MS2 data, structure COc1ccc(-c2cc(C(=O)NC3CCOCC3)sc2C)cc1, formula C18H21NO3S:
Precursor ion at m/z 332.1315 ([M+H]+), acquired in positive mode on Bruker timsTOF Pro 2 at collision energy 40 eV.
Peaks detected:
intense (>30%) | 231.0481 [C13H11O2S+]
moderate (5-30%) | 146.0738, 159.0814, 188.0296 [C11H8OS+], 203.0534 [C12H11OS+]
faint (<5%) | 172.0349 [C11H8S+], 216.0245 [C12H8O2S+]
Ion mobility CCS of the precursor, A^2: 186.1
